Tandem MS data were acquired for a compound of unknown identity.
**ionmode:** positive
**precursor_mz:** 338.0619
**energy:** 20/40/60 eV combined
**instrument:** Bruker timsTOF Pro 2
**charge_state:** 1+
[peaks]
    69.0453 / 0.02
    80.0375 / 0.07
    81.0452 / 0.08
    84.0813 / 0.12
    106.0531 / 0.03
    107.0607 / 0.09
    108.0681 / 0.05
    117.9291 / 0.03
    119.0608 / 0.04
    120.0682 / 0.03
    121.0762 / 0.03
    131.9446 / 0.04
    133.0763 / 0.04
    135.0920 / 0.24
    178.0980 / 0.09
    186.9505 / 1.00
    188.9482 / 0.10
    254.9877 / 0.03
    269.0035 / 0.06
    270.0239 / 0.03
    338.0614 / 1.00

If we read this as [M+H]+, the neutral should be 338.0619 - 1.0073 = 337.0546 Da.
Allowing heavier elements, C13H16BrN5O fits at +2.4 ppm (RDBE 8).
The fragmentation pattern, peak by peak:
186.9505 C5H4BrN2O+, loss of C8H13N3
178.0980 C9H12N3O+, loss of C4H5BrN2
135.0920 C8H11N2+, loss of C5H6BrN3O
119.0608 C7H7N2+, loss of C6H10BrN3O
108.0681 C6H8N2+, loss of C7H9BrN3O
107.0607 C6H7N2+, loss of C7H10BrN3O
84.0813 C5H10N+, loss of C8H7BrN4O; tetrahydropyridinium (piperidine type)
81.0452 C4H5N2+, loss of C9H12BrN3O
80.0375 C4H4N2+, loss of C9H13BrN3O
Likely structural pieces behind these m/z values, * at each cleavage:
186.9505 *C(=O)c1c(Br)cnn1C
178.0980 *C(=O)N1CCCCC1c1ncc[nH]1
135.0920 *CCCCC(*)c1ncc[nH]1
119.0608 *CCCC(*)c1ncc[nH]1
The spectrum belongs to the C13H16BrN5O compound Cn1ncc(Br)c1C(=O)N1CCCCC1c1ncc[nH]1.
